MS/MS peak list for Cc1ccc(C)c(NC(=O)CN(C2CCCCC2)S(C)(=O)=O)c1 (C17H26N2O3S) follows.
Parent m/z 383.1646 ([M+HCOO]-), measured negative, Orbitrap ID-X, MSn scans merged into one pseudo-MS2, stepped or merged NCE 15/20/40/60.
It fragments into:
41.003 4
44.998 4
60.975 6
63.962 10
78.985 20
120.082 31
216.070 20
259.181 52
337.159 100
